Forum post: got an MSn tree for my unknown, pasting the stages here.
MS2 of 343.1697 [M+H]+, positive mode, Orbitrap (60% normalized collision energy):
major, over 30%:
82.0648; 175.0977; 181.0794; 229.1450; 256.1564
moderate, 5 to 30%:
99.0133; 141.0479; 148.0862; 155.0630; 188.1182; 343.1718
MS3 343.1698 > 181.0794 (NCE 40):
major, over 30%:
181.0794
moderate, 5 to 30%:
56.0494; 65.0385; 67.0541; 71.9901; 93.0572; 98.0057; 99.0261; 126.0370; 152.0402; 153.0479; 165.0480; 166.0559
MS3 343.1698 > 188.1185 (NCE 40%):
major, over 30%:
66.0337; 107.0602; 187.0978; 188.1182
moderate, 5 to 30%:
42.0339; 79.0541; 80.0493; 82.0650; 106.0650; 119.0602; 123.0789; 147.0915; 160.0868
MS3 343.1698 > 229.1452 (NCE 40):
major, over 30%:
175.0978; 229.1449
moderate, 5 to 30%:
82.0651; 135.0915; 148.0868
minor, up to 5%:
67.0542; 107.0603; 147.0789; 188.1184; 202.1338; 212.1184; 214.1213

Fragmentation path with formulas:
C17H23N6S+ -(C8H10N4)-> C9H13N2S+
C17H23N6S+ -(C6H9N3S)-> C11H14N3+
C17H23N6S+ -(C4H6N2S)-> C13H17N4+
Formula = C17H22N6S
Smiles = CCc1nnc(C2CCN(c3cc(C)nc4cc(C)nn34)CC2)s1
